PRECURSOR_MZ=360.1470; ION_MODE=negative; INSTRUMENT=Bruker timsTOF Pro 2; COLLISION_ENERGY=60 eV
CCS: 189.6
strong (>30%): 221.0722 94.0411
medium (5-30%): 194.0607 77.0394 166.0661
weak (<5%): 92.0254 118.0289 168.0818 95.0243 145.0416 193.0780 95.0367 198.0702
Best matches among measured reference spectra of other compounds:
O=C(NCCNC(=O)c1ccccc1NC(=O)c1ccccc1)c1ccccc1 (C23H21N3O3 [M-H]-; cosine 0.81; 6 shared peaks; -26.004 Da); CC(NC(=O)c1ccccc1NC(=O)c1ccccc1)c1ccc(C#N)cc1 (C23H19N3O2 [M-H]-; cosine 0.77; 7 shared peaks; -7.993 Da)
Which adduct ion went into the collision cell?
[M-H]-
Possible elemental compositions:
C11H21FN9O2P (+0.8 ppm), C20H19N5O2 (+1.1 ppm), C17H23N5O2S (-8.2 ppm); 65 CHNOPSFCl formulas within 10 ppm
Formula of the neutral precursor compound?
C20H19N5O2
Interpreted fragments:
221.0722 C14H9N2O-; 194.0607 C13H8NO-; 94.0411 C4H4N3-
Molecular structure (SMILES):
O=C(Nc1ccccc1C(=O)NCCNc1ncccn1)c1ccccc1
